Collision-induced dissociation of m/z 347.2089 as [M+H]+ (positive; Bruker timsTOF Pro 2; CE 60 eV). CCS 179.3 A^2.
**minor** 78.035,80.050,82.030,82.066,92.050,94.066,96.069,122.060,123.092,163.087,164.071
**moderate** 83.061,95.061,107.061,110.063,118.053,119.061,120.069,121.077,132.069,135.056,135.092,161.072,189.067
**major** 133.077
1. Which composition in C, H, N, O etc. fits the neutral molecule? C18H26N4O3
2. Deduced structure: Cn1ccnc1C1C(C(=O)N2CCCCCO2)CCC(=O)N1C1CC1
3. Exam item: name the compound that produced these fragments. (5S,6S)-1-cyclopropyl-6-(1-methyl-1H-imidazol-2-yl)-5-(1,2-oxazepane-2-carbonyl)piperidin-2-one
